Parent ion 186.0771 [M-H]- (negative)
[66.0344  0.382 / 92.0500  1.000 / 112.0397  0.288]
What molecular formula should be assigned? C8H13NO4. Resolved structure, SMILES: COC1CC(C(=O)O)N(C(C)=O)C1. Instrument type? Orbitrap ID-X. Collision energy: NCE 60%.
